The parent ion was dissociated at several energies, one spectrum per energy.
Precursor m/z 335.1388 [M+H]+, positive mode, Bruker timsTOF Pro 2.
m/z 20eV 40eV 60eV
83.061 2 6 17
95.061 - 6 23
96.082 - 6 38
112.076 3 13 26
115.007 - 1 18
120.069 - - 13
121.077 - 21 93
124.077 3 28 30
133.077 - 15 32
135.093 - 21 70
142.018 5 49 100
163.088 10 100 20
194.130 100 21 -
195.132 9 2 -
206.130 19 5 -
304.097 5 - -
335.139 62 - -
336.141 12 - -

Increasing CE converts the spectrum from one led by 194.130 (C10H16N3O+) to one led by 142.018 (C5H5ClN3+).
Question: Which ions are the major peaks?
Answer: 206.130 C11H16N3O+, 194.130 C10H16N3O+, 142.018 C5H5ClN3+, 124.077 C7H10NO+, 120.069 C7H8N2+, 115.007 C4H4ClN2+, 112.076 C6H10NO+, 96.082 C6H10N+
Question: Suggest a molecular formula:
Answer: C15H19ClN6O
Question: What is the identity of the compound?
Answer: (5R,6S)-5-{[(5-chloropyrimidin-2-yl)amino]methyl}-1-methyl-6-(1-methyl-1H-imidazol-2-yl)piperidin-2-one
Question: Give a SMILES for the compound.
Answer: CN1C(=O)CCC(CNc2ncc(Cl)cn2)C1c1nccn1C
